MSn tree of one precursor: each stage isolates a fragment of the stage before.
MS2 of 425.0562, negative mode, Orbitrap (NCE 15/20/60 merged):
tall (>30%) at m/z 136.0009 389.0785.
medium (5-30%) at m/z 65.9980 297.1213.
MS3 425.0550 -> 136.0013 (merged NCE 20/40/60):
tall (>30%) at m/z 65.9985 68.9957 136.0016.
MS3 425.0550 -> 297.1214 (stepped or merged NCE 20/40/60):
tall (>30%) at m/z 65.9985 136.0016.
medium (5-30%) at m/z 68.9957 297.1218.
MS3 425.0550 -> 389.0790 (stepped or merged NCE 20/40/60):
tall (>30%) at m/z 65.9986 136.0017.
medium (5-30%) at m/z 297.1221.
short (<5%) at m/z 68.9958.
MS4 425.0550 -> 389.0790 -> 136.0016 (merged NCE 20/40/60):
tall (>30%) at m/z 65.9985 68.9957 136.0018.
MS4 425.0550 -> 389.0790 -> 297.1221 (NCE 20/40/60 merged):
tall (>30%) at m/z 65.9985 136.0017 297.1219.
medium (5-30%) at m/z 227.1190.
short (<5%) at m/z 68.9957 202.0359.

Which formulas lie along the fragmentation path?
C16H17ClF3N2O4S- -(C12H16ClNO3S)-> C4HF3NO-
C16H17ClF3N2O4S- -(ClH)-> C16H16F3N2O4S- -(C12H15NO3S)-> C4HF3NO-
- Which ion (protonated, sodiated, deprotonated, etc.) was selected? [M+Cl]-
- Identify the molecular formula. C16H17F3N2O4S
- Canonical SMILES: O=S(=O)(NCCC1=CCCCC1)c1ccc(-c2cc(C(F)(F)F)on2)o1
- Substance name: N-[2-(CYCLOHEX-1-EN-1-YL)ETHYL]-5-[5-(TRIFLUOROMETHYL)-1,2-OXAZOL-3-YL]FURAN-2-SULFONAMIDE
